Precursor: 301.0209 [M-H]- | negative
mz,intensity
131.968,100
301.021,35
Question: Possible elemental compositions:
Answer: C15H11ClN2OS (+0.4 ppm), C10H8F2N4O3S (-1.1 ppm), C13H7FN4O2S (+2.7 ppm), C12H9ClF2N2O3 (+4.0 ppm); 32 CHNOPSFCl formulas within 5 ppm
Question: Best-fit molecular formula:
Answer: C15H11ClN2OS
Question: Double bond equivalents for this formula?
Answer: 11
Question: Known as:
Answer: 2-chloro-4-methyl-N-(1-naphthyl)-1,3-thiazole-5-carboxamide
Question: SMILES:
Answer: Cc1nc(Cl)sc1C(=O)Nc1cccc2ccccc12
Question: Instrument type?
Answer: Orbitrap ID-X
Question: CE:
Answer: NCE 20
